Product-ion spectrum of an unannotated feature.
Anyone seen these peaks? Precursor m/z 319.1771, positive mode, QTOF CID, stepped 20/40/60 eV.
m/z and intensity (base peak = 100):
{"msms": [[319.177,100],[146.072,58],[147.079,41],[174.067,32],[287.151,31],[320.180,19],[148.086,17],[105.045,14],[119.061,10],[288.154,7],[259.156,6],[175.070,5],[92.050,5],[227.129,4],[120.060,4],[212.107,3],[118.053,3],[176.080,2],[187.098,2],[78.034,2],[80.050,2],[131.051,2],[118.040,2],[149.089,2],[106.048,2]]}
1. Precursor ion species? [M+H]+
2. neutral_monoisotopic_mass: 318.1692
3. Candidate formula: C16H22N4O3
4. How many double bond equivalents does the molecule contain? 8
5. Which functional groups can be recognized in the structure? amide; methoxy; pyridine; pyrrolidine; pyrazole
6. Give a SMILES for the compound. COCC1CC(OC)CN1C(=O)c1cc(C)nc2c1cnn2C
